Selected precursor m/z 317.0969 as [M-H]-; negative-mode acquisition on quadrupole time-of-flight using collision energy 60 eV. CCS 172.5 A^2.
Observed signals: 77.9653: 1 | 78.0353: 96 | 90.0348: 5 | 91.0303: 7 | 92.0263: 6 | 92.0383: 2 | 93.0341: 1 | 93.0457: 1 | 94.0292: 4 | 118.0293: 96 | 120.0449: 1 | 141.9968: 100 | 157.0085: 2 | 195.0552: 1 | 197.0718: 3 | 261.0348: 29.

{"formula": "C16H18N2O3S", "smiles": "COc1ccc(C(NS(=O)(=O)c2cccnc2)C2CC2)cc1", "name": "N-[cyclopropyl(4-methoxyphenyl)methyl]pyridine-3-sulfonamide"}
